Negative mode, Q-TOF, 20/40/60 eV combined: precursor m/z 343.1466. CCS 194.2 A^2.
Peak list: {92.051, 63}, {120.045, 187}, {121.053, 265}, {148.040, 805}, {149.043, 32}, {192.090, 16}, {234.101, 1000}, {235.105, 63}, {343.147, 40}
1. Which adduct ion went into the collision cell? [M-H]-
2. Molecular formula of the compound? C19H21FN2O3
3. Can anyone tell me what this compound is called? 2-acetamido-N-{4-[(3-fluorophenyl)methoxy]-2-methylphenyl}propanamide
4. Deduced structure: CC(=O)NC(C)C(=O)Nc1ccc(OCc2cccc(F)c2)cc1C
